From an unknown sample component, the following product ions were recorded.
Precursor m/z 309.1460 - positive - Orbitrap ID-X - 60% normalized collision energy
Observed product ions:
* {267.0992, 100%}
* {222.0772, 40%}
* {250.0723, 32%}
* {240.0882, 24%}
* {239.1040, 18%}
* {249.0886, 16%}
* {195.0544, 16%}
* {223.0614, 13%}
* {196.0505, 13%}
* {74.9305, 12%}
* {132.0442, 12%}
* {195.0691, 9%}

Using [M+H]+, the arithmetic 309.1460 - 1.0073 gives 308.1387 Da for M.
Formula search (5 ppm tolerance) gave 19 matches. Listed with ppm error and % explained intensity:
C8H18ClFN10 -0.4 ppm, 63%
C16H16N6O +0.5 ppm, 93%
C8H17F5N6O +1.0 ppm, 84%
C12H21FN2O6 +1.2 ppm, 85%
Preferred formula C16H16N6O -- +0.5 ppm, RDBE 12, strongest fragment support.
Main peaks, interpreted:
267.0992 C13H11N6O+, loss of propene (C3H6)
250.0723 C13H8N5O+, loss of C3H9N
249.0886 C13H9N6+, loss of C3H8O
239.1040 C12H11N6+, loss of C4H6O
222.0772 C12H8N5+, loss of C4H9NO
Cleavage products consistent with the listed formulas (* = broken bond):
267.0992 *n1nc(-c2cc3cc(O)ccc3[nH]2)c2c(N)ncnc21
250.0723 *c1ncnc2c1c(-c1cc3cc(O)ccc3[nH]1)nn2*
249.0886 *c1ccc2[nH]c(-c3nn(*)c4ncnc(N)c34)cc2c1
Result: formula C16H16N6O, SMILES CC(C)n1nc(-c2cc3cc(O)ccc3[nH]2)c2c(N)ncnc21
Which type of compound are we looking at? Indoles and derivatives / Hydroxyindoles
